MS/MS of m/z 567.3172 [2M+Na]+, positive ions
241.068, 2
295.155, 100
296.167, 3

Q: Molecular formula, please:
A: C15H20N4O
Q: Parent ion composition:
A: C30H40N8NaO2+
Q: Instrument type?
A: Bruker timsTOF Pro 2
Q: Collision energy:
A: 60 eV
Q: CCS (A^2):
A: 229.4
